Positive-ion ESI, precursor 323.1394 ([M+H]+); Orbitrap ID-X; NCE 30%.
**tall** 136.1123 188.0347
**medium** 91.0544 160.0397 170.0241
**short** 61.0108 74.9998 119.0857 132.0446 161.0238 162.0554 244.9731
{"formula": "C19H18N2O3", "smiles": "N#CC(=Cc1ccc(O)c(O)c1)C(=O)NCCCc1ccccc1", "name": "TYRPHOSTIN AG 555"}
